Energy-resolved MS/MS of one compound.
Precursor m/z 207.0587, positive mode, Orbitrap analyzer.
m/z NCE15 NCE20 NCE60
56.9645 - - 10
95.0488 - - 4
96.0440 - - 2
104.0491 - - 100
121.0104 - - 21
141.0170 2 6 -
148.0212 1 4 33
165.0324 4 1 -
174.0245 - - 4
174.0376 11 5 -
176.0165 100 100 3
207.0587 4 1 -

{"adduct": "[M+H]+", "fragments": "176.0165 C9H6NOS+; 148.0212 C8H6NS+", "formula": "C10H10N2OS", "smiles": "CNC(=O)c1sccc1-n1cccc1"}
